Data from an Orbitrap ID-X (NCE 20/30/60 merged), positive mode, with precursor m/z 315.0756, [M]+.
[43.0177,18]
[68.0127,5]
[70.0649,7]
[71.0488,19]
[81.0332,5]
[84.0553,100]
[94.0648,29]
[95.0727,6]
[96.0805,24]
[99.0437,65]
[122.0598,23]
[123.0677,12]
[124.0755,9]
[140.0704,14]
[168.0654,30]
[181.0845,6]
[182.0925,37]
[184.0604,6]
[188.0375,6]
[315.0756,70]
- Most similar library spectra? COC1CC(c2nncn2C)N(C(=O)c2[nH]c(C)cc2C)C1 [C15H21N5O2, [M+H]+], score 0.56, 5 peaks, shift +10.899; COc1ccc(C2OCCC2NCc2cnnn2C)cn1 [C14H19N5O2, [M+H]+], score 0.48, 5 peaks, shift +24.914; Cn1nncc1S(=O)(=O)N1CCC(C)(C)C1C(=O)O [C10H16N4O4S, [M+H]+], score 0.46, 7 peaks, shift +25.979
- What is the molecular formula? C11H15N4O5S+
- 2D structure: C[n+]1ccn(CC2(C)C(C(=O)O)N3C(=O)CC3S2(=O)=O)n1
